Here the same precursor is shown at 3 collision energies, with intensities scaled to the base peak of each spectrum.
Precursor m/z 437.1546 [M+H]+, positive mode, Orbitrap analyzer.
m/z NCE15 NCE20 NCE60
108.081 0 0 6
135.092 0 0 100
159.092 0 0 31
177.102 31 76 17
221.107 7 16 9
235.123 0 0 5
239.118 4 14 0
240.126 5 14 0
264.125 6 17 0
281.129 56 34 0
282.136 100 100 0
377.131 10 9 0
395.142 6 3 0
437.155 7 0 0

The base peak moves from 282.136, C17H18N2O2+, at the lowest energy to 135.092, C8H11N2+, at the highest.
Fragments: 282.136 C17H18N2O2+, 281.129 C17H17N2O2+, 239.118 C15H15N2O+, 221.107 C15H13N2+, 177.102 C10H13N2O+, 159.092 C10H11N2+, 135.092 C8H11N2+
Formula: C24H24N2O4S
Smiles: CC(=O)Nc1ccc(C)cc1N(CC(=O)c1ccccc1)S(=O)(=O)c1ccc(C)cc1
